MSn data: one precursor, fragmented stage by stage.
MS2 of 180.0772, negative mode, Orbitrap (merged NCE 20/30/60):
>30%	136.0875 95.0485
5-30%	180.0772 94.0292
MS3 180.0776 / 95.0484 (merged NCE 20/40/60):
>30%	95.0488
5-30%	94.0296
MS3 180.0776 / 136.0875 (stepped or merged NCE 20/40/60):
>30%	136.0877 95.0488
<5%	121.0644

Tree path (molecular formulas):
C8H10N3O2-, minus C4H5O2 gives C4H5N3-
C8H10N3O2-, minus CO2 gives C7H10N3-
1. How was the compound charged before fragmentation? [M-H]-
2. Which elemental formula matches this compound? C8H11N3O2
3. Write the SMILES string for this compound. Cc1nc2n(n1)CC(C(=O)O)CC2
